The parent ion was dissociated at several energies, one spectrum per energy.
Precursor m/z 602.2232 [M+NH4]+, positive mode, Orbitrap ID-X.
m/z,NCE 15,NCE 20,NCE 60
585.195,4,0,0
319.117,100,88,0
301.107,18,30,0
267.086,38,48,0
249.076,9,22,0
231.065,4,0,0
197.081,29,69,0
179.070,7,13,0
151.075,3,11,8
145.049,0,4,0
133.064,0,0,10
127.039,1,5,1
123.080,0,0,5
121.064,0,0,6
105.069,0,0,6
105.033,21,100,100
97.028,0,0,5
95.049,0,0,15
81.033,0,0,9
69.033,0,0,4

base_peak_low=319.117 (C17H19O6+); base_peak_high=105.033 (C7H5O+)
Q: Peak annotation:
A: 319.117 C17H19O6+, 301.107 C17H17O5+, 267.086 C13H15O6+, 249.076 C13H13O5+, 197.081 C10H13O4+, 179.070 C10H11O3+, 151.075 C9H11O2+, 105.033 C7H5O+
Q: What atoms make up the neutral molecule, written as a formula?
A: C30H32O12
Q: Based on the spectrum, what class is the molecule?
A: Lipids and lipid-like molecules > Prenol lipids
Q: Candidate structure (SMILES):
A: CC12CC(O)C3CC1(OC1OC(COC(=O)c4ccccc4)C(O)C(O)C1O)C3(COC(=O)c1ccccc1)C(=O)O2
Q: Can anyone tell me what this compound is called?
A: Benzoylalbiflorin
Q: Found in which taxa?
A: Paeonia lactiflora, Paeonia veitchii, Paeonia delavayi
